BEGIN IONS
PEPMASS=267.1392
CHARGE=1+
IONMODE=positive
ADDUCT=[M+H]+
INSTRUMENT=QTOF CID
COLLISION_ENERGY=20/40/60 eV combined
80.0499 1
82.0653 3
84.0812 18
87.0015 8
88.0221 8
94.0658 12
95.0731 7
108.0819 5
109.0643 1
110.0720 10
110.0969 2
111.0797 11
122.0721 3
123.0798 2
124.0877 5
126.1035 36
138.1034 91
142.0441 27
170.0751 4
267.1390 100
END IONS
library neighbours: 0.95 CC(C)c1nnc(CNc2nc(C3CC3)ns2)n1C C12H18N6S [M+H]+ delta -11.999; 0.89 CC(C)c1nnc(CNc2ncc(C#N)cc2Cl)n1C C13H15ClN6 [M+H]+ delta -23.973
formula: C11H18N6S
fragments: 142.0441 C5H8N3S+; 138.1034 C7H12N3+; 126.1035 C6H12N3+
smiles: CCc1nsc(NCc2nnc(C(C)C)n2C)n1
name: 3-ethyl-N-{[4-methyl-5-(propan-2-yl)-4H-1,2,4-triazol-3-yl]methyl}-1,2,4-thiadiazol-5-amine
